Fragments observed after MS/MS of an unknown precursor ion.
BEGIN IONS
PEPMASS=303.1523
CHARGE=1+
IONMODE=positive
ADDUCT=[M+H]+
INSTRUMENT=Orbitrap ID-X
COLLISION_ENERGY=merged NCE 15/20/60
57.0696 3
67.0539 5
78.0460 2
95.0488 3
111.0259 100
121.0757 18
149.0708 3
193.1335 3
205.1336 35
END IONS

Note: [M+H]+ assumed; M = 303.1523 - 1.0073 = 302.1450 Da.
Searched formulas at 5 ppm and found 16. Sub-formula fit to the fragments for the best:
C17H22N2OS -0.9 ppm, 100%
C14H20F2N2O3 +2.7 ppm, 42%
C10H19FN8S +4.2 ppm, 74%
C14H23FN2O2S -4.6 ppm, 100%
Tied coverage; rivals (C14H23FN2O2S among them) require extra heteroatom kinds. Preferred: C17H22N2OS, -0.9 ppm, RDBE 8.
MS2 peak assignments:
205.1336 C12H17N2O+, loss of C5H6S
193.1335 C11H17N2O+, loss of C6H6S
121.0757 C7H9N2+, loss of C10H14OS
111.0259 C6H7S+, loss of C11H16N2O
67.0539 C5H7+, loss of C12H16N2OS
Cleaved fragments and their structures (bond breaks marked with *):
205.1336 *CNc1cccc(NC(=O)CC(C)C)c1
193.1335 *Nc1cccc(NC(=O)CC(C)C)c1
121.0757 *CNc1cccc(N*)c1
111.0259 *Cc1ccc(C)s1
Pretty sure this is Cc1ccc(CNc2cccc(NC(=O)CC(C)C)c2)s1 - formula checks out as C17H22N2OS.
